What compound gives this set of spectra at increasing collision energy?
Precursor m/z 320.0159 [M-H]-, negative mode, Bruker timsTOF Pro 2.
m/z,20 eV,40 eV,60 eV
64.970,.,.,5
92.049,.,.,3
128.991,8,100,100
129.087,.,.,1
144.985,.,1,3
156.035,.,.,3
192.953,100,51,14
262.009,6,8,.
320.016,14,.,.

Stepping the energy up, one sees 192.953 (C6H3ClFO2S-) lose its lead to 128.991 (C6H3ClF-).
Question: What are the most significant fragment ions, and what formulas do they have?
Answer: 192.953 C6H3ClFO2S-; 128.991 C6H3ClF-
Question: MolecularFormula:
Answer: C12H13ClFNO4S
Question: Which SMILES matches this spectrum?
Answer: O=C(O)CN(CC1CC1)S(=O)(=O)c1ccc(F)c(Cl)c1
